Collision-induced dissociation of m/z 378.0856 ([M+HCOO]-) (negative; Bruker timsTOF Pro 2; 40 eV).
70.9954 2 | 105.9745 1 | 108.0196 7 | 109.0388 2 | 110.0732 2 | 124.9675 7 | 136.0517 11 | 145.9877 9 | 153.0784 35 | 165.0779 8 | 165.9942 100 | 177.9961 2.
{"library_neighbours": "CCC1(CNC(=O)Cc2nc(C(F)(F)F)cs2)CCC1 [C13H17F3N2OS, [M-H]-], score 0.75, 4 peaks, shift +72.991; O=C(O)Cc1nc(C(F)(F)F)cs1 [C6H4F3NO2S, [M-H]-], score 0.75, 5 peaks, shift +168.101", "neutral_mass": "333.0871", "formula": "C12H14F3N5OS", "fragments": "165.9942 C5H3F3NS-; 165.0779 C7H9N4O-; 153.0784 C6H9N4O-; 145.9877 C5H2F2NS-; 136.0517 C6H6N3O-", "groups": "urea; pyrazole; thiazole; trifluoromethyl", "smiles": "CCn1cc(NC(=O)NCCc2nc(C(F)(F)F)cs2)cn1"}
